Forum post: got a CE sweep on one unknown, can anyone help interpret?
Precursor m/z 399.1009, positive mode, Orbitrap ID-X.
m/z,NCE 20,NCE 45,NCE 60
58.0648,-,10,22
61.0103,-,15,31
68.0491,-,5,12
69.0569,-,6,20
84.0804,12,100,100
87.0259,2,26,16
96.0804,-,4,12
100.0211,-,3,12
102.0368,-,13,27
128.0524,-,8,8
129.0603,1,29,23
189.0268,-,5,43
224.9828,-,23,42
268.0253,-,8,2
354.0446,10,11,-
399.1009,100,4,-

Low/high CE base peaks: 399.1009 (C15H22F3N2O3S2+) / 84.0804 (C5H10N+).
{"adduct": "[M+H]+", "formula": "C15H21F3N2O3S2", "smiles": "CN(C)CC1CSCCCN1S(=O)(=O)c1ccc(OC(F)(F)F)cc1"}
